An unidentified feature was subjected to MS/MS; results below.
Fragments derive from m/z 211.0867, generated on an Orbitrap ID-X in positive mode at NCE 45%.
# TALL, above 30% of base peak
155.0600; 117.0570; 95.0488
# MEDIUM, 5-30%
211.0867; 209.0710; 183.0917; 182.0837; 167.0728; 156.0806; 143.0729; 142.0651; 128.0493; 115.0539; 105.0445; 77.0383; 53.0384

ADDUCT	[M+H-H2O]+
NEUTRAL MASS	228.0899
PRECURSOR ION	C13H11N2O+
FRAGMENTS	183.0917 C12H11N2+; 167.0728 C12H9N+; 155.0600 C10H7N2+; 105.0445 C6H5N2+; 77.0383 C6H5+
NEUTRAL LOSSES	CO (carbon monoxide) to 183.0917
FORMULA	C13H12N2O2
RDBE	9
SMILES	O=C(O)c1nn(-c2ccccc2)c2c1CCC2
